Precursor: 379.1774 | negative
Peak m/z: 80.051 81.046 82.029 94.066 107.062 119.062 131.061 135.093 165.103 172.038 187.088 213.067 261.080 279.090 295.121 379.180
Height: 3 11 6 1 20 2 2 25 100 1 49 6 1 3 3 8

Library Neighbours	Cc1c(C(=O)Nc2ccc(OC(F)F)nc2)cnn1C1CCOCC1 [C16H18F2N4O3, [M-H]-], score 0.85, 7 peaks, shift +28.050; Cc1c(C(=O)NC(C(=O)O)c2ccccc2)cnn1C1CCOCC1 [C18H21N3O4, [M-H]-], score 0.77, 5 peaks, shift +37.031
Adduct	[M-H]-
Neutral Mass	380.1848
Formula	C21H24N4O3
Fragments	187.088 C11H11N2O-; 165.103 C9H13N2O-; 135.093 C8H11N2-
Smiles	Cc1coc(-c2ccc(C)c(NC(=O)c3cnn(C4CCOCC4)c3C)c2)n1
Instrument	Bruker timsTOF Pro 2
Collision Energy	40 eV
Ccs	207.3
